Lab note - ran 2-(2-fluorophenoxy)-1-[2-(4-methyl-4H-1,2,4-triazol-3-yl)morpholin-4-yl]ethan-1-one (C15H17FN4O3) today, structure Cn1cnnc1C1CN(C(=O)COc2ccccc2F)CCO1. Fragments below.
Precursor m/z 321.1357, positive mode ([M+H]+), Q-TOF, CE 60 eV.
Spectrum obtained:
74.0165|10
75.0243|17
77.0397|37
84.0568|76
85.0531|17
95.0307|75
97.0458|50
97.0641|20
108.0565|31
110.0722|45
112.0514|100
125.0407|23
125.0831|15
137.0833|36
151.0629|13
Collision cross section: 167.2
